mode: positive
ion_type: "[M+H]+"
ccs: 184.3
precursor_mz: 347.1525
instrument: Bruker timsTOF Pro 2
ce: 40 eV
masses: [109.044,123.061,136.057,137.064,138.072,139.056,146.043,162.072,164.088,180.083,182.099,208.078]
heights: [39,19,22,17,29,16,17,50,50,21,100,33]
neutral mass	346.1441
precursor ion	C17H20FN4O3+
fragments	208.078 C11H11FNO2+; 182.099 C10H13FNO+; 180.083 C10H11FNO+; 164.088 C10H11FN+; 162.072 C10H9FN+; 138.072 C8H9FN+; 136.057 C8H7FN+; 109.044 C7H6F+
diagnostic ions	109.044 = fluorobenzyl
formula	C17H19FN4O3
rdbe	10
groups	urea, benzene ring, morpholine, aryl fluoride
smiles	O=C(NCc1nc(C2CC2)no1)N1CCOC(c2ccccc2F)C1
